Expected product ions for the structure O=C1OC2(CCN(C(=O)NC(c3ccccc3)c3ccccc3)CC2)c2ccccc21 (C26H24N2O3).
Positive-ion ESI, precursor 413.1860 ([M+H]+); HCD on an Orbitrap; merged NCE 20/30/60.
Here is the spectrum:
167.085: 100 = C13H11+ / 165.070: 12 = C13H9+ / 152.062: 10 = C12H8+ / 413.186: 7 = C26H25N2O3+ / 166.078: 4 = C13H10+ / 204.102: 4 = C12H14NO2+
